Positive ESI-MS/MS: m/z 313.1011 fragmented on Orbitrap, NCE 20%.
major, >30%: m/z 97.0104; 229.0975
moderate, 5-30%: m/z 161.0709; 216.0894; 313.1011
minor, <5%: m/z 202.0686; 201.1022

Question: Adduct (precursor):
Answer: [M+H]+
Question: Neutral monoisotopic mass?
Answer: 312.0932
Question: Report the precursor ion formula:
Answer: C17H17N2O2S+
Question: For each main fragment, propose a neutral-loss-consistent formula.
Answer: 229.0975 C13H13N2O2+; 216.0894 C12H12N2O2+; 161.0709 C9H9N2O+; 97.0104 C5H5S+
Question: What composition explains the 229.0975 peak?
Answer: C13H13N2O2+
Question: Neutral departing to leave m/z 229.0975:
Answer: C4H4S
Question: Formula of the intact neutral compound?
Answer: C17H16N2O2S
Question: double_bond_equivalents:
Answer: 11
Question: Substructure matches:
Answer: amide; aniline nitrogen; benzene ring; furan; thiophene
Question: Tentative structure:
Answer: Cc1cc(NCc2cccs2)ccc1NC(=O)c1ccco1
